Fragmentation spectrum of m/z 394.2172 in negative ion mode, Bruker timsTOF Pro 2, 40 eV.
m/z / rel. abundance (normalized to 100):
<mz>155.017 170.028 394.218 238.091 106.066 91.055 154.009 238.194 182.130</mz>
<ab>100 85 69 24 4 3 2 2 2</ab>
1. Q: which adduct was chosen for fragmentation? [M-H]-
2. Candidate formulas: C20H33N3O3S (+0.5 ppm), C15H28F3N7O2 (-3.0 ppm), C17H32ClF2N5O (-4.7 ppm), C20H36ClF2NS (+5.0 ppm), C16H33N3O8 (-5.8 ppm); 50 CHNOPSFCl formulas within 10 ppm
3. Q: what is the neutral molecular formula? C20H33N3O3S
4. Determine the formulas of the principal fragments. 238.091 C12H16NO2S-; 170.028 C7H8NO2S-; 155.017 C7H7O2S-
5. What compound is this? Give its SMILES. CCN1CCC(NC(=O)C(CC(C)C)NS(=O)(=O)c2ccc(C)cc2)CC1
